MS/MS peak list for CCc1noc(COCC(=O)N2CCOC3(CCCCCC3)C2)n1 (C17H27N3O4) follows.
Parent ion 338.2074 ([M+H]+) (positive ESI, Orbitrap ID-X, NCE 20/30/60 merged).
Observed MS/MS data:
55.029   152; 56.049   128; 67.054   611; 81.070   105; 83.060   136; 109.101   314; 141.066   114; 169.061   96; 212.103   999; 230.114   214; 320.197   134; 338.208   389
